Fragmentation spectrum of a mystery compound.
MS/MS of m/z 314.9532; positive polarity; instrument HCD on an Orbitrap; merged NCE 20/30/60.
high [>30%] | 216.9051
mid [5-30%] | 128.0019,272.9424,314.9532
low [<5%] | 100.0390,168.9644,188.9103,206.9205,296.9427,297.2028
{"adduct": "[M+H]+", "neutral_mass": "313.9458", "precursor_ion": "C11H9BrClN2O2+", "fragments": "296.9427 C11H7BrClN2O+, 272.9424 C9H7BrClN2O+, 216.9051 C7H3BrClO+", "neutral_losses": "H2O (water) to 296.9427", "formula": "C11H8BrClN2O2", "rdbe": "8", "groups": "amide, benzene ring, aryl chloride, aryl bromide", "smiles": "Cc1cc(NC(=O)c2cc(Br)ccc2Cl)no1"}
